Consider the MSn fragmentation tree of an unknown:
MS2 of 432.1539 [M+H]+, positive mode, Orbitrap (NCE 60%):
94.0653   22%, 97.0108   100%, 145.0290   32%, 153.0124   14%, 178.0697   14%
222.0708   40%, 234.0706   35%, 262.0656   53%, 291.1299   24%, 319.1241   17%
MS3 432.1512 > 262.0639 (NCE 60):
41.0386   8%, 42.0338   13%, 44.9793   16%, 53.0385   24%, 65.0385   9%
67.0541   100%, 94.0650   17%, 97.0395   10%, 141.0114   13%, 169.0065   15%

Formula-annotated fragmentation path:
C20H26N5O2S2+ -(C8H14N2S)-> C12H12N3O2S+
Q: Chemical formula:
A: C20H25N5O2S2
Q: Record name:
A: N-CYCLOPROPYL-1-{6-[({[(THIOPHEN-2-YL)METHYL]CARBAMOYL}METHYL)SULFANYL]PYRIDAZIN-3-YL}PIPERIDINE-3-CARBOXAMIDE
Q: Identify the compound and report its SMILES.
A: O=C(CSc1ccc(N2CCCC(C(=O)NC3CC3)C2)nn1)NCc1cccs1
